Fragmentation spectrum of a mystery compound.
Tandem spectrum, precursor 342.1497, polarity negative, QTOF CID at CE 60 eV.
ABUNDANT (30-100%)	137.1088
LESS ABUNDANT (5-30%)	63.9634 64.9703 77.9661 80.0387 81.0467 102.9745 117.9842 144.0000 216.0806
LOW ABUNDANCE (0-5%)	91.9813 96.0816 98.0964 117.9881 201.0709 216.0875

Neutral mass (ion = [M-H]-): 342.1497 + 1.0073 = 343.1570 Da.
A 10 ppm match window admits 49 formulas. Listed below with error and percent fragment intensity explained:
C15H25N3O4S +1.2 ppm, 100%
C12H26FN3O5S -2.2 ppm, 100%
C10H26ClN7O2S +3.7 ppm, 98%
Tied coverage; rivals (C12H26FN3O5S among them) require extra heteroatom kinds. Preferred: C15H25N3O4S, +1.2 ppm, RDBE 5.
Assigned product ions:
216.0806 C8H14N3O2S-, loss of C7H10O2
144.0000 C4H4N2O2S-, loss of C11H20NO2
137.1088 C8H13N2-, loss of C7H11NO4S
102.9745 C2HNO2S-, loss of C13H23N2O2
81.0467 C4H5N2-, loss of C11H19NO4S
80.0387 C4H4N2-, loss of C11H20NO4S
77.9661 NO2S-, loss of C15H24N2O2
64.9703 HO2S-, loss of C15H23N3O2
63.9634 O2S-, loss of C15H24N3O2
Give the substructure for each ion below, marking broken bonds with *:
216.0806 *N(*)S(=O)(=O)c1cn(CCCC)nc1C
144.0000 *n1cc(S(*)(=O)=O)c(C)n1
137.1088 *c1cn(CCCC)nc1C
81.0467 *c1cn(*)nc1C
ID: CCCCn1cc(S(=O)(=O)N2CCCC(CC(=O)O)C2)c(C)n1  FORMULA: C15H25N3O4S
